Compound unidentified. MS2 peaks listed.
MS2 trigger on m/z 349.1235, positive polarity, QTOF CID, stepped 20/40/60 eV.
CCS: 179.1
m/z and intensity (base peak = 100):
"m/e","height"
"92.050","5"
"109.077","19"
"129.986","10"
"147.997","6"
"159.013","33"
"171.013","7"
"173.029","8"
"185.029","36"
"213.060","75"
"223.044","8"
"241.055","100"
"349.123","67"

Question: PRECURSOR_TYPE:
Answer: [M+H]+
Question: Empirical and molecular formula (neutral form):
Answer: C17H18ClFN4O
Question: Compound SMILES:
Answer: c1cc(NC(=O)C2CCCN(c3ncc(Cl)cc3F)C2)ncc1C
